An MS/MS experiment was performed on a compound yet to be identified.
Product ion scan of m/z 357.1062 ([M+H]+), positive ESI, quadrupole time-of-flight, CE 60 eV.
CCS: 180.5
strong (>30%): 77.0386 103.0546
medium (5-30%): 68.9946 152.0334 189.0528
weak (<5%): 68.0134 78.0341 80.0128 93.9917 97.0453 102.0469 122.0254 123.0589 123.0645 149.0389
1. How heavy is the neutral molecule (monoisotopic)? 356.0984
2. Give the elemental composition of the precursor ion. C16H16F3N2O4+
3. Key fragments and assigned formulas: 189.0528 C9H8F3O+; 152.0334 C7H6NO3+; 103.0546 C8H7+; 77.0386 C6H5+; 68.9946 CF3+
4. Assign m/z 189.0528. C9H8F3O+
5. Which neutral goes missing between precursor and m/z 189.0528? C7H8N2O3
6. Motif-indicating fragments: 77.0386 = phenyl
7. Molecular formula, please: C16H15F3N2O4
8. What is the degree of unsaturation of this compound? 9
9. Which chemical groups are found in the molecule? amide, benzene ring, trifluoromethyl
10. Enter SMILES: CC(NC(=O)c1noc2c1COCC2)c1ccc(OC(F)(F)F)cc1
